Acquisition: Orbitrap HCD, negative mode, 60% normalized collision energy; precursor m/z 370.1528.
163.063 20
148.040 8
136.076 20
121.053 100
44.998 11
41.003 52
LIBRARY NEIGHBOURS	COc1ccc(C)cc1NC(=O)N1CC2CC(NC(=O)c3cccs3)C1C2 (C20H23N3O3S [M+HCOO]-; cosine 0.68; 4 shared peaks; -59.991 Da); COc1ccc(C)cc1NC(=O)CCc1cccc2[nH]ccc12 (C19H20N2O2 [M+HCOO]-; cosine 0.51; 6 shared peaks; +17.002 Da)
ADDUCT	[M+HCOO]-
CANDIDATE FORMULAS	C17H19N5O2 (+2.2 ppm), C13H24FNO7 (+2.8 ppm), C11H21F2N5O4 (-4.8 ppm), C12H20ClN9 (+4.9 ppm); 16 CHNOPSFCl formulas within 5 ppm
FORMULA	C17H19N5O2
FRAGMENTS	41.003 C2HO-
SMILES	COc1ccc(NC(=O)CCNc2cnc3cnccn23)c(C)c1
NAME	3-({IMIDAZO[1,2-A]PYRAZIN-3-YL}AMINO)-N-(4-METHOXY-2-METHYLPHENYL)PROPANAMIDE
